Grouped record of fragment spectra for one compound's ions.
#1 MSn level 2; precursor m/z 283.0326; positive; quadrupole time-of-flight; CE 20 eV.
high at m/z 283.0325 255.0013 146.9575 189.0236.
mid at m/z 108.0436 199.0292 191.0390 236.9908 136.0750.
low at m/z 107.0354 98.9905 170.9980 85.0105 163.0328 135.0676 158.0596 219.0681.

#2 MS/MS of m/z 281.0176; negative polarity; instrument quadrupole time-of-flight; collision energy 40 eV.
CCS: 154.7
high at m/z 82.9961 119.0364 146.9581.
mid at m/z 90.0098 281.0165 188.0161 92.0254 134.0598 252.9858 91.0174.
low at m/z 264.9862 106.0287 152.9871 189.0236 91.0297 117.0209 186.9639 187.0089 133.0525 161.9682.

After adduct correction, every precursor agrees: 282.0253 from 283.0326 as [M+H]+; 282.0249 from 281.0176 as [M-H]-.
- Molecular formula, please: C10H10N4O2S2
- Note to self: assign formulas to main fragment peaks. from the [M+H]+ precursor, 255.0013 C8H7N4O2S2+; 236.9908 C8H5N4OS2+; 199.0292 C6H7N4O2S+; 146.9575 C4H3O2S2+; 107.0354 C4H3N4+
- Assigned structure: CCn1ncc(C#N)c1NS(=O)(=O)c1cccs1
